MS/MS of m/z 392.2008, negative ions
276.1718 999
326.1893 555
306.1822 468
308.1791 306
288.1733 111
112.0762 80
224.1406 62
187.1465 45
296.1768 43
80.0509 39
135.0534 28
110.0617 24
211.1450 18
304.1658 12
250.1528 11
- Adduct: [M+HCOO]-
- Molecular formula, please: C16H27F2N3O3
- Inferred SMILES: O=C(CN1CC(F)(F)CC1CO)NCCCN1CCCCCC1=O
- Instrument: Bruker timsTOF Pro 2
- Which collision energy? 40 eV
- Collision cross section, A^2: 188.8
